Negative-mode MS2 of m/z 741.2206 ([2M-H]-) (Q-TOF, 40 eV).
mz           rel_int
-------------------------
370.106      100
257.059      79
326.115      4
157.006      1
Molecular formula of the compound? C17H22ClNO6. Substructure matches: carboxylic acid; amide; methoxy; benzene ring; morpholine; aryl chloride. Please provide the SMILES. COc1cc(C(=O)N2CCOCC2C(=O)O)cc(Cl)c1OCC(C)C. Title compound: 4-[3-chloro-5-methoxy-4-(2-methylpropoxy)benzoyl]morpholine-3-carboxylic acid.
